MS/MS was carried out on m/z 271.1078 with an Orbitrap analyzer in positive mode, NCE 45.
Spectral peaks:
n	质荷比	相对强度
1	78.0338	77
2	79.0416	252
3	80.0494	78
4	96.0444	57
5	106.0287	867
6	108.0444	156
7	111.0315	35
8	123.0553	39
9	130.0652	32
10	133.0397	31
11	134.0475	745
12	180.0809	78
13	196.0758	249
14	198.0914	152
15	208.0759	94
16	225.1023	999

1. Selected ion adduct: [M+H]+
2. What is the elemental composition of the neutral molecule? C15H14N2O3
3. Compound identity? 3-phenyl-2-[(pyridin-3-yl)formamido]propanoic acid
4. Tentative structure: c1cccc(CC(NC(=O)c2cccnc2)C(=O)O)c1
